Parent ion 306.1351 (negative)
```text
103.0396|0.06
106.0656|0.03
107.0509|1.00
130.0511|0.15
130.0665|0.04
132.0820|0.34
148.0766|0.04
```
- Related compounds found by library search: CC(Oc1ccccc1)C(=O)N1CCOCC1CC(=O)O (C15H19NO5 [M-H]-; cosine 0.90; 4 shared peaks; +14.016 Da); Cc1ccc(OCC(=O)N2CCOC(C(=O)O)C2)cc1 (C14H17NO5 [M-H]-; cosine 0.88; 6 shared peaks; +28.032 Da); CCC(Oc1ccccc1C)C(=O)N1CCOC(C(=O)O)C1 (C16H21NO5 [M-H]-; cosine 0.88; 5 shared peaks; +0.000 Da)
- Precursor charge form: [M-H]-
- Formula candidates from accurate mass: C16H21NO5 (+1.3 ppm), C13H22FNO6 (-2.4 ppm), C11H22ClN5O3 (+4.1 ppm), C14H26FNOS2 (-5.2 ppm), C9H21F4N5S (-9.8 ppm); 25 CHNOPSFCl formulas within 10 ppm
- Proposed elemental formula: C16H21NO5
- Connectivity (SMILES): CCC(Oc1cccc(C)c1)C(=O)N1CCOC(C(=O)O)C1
- Which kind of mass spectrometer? Bruker timsTOF Pro 2
- Which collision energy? 40 eV
- Collision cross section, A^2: 173.6
